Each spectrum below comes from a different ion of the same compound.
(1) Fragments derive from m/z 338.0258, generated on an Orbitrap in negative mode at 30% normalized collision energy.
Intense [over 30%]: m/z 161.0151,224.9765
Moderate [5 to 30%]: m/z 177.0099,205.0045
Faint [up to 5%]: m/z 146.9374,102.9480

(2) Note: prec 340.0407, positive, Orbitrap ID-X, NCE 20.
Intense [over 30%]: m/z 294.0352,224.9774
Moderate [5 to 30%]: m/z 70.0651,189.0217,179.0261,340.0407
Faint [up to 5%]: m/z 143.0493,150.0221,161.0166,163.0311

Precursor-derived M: 339.0331 from 338.0258 as [M-H]-, 339.0334 from 340.0407 as [M+H]+.
{"formula": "C15H14ClNO4S", "fragments": "from the [M-H]- precursor, 177.0099 C5H7NO4S-, 161.0151 C5H7NO3S-", "smiles": "O=C(O)C1CCCN1S(=O)(=O)c1cccc2cccc(Cl)c12", "name": "1-[(8-chloro-1-naphthyl)sulfonyl]proline"}
